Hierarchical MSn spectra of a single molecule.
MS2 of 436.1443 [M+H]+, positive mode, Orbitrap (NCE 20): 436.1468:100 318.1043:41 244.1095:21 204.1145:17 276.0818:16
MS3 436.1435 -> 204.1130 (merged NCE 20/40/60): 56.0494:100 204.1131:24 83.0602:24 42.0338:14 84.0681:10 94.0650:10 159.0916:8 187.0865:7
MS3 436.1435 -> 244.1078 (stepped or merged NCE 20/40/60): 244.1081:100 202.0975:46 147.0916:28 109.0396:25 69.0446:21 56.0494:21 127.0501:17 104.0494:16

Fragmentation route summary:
C22H22N5O3S+ -(C11H8N2O2S)-> C11H14N3O+
C22H22N5O3S+ -(C9H8N2OS)-> C13H14N3O2+
1. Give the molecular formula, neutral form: C22H21N5O3S
2. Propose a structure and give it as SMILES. c1(NC(=O)CSc2nnc(Cc3ccccc3)o2)c(C)n(C)n(-c2ccccc2)c1=O
